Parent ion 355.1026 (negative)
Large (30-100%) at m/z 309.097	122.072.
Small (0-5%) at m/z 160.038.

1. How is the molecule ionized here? [M+HCOO]-
2. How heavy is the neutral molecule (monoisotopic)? 310.1041
3. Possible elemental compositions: C10H19ClN4O5 (0.0 ppm), C14H13F3N4O (+0.8 ppm), C14H21F3S2 (+2.3 ppm), C15H18O7 (-2.8 ppm), C10H20FN4O2PS (+5.0 ppm); 22 CHNOPSFCl formulas within 5 ppm
4. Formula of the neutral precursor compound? C14H13F3N4O
5. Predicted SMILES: O=C(Nc1ccccc1C(F)(F)F)N1CCc2nc[nH]c2C1
6. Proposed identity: N-[2-(TRIFLUOROMETHYL)PHENYL]-1H,4H,5H,6H,7H-IMIDAZO[4,5-C]PYRIDINE-5-CARBOXAMIDE
7. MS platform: Orbitrap ID-X
8. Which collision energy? NCE 20
